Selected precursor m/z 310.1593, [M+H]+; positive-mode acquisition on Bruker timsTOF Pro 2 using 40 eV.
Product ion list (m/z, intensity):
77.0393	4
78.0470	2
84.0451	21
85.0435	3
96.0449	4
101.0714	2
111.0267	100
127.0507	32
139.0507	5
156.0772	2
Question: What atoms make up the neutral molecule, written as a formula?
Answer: C15H23N3O2S
Question: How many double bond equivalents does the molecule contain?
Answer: 6
Question: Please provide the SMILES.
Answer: N1(C(C)(C)C)CC(NC(=O)NCc2ccc(C)s2)CC1=O
